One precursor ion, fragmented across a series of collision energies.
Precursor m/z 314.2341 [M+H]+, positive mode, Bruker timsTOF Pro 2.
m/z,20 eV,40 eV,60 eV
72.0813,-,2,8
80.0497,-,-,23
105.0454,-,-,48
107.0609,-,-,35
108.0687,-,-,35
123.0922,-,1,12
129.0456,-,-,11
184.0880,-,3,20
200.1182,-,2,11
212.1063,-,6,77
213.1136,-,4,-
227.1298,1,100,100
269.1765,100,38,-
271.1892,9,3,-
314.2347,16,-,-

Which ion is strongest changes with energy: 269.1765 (C16H21N4+) at the low end, 227.1298 (C13H15N4+) at the high end.
1. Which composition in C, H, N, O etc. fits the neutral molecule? C18H27N5
2. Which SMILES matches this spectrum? CCc1cc(N(CCN(C)C)C(C)C)nc(-c2ccncc2)n1
